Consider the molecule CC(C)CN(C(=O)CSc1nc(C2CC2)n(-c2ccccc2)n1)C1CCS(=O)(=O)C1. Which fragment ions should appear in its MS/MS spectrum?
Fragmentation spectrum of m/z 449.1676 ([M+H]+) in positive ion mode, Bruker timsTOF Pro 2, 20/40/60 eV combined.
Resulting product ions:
449.169=100
258.070=97
230.075=66
163.033=14
202.044=10
119.061=10
148.022=6
260.067=6
144.081=6
134.019=5
91.054=5
135.026=5
136.022=5
131.061=4
232.072=4
216.059=3
